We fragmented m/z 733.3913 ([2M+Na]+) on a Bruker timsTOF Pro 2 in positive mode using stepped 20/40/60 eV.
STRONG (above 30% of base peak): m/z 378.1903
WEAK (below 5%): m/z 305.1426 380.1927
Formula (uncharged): C19H25N5O2.
